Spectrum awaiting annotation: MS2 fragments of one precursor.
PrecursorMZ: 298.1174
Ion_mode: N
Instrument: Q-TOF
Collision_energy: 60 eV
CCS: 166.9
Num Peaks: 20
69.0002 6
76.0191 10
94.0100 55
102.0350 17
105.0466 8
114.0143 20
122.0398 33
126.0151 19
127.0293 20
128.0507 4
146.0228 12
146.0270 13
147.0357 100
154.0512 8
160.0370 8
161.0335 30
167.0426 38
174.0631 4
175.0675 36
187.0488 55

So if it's [M-H]-, the molecule itself is 298.1174 + 1.0073 = 299.1247 Da.
My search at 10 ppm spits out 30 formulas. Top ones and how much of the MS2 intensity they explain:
C14H16F3N3O +0.4 ppm, 92%
C8H21N5O5S -5.6 ppm, 80%
C14H19F2N3S -7.0 ppm, 79%
Fragment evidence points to C14H16F3N3O; deviation +0.4 ppm, 7 rings plus double bonds.
Identify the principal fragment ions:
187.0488 C8H6F3N2-, loss of C6H9NO
175.0675 C10H8FN2-, loss of C4H7F2NO
167.0426 C8H5F2N2-, loss of C6H10FNO
161.0335 C6H4F3N2-, loss of C8H11NO
147.0357 C8H4FN2-, loss of C6H11F2NO
These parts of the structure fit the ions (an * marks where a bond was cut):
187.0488 *CCN(*)c1ccc(C(F)(F)F)cn1
161.0335 *N(*)c1ccc(C(F)(F)F)cn1
Correct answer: O=C(NC1CC1)C1CCCN1c1ccc(C(F)(F)F)cn1 with formula C14H16F3N3O
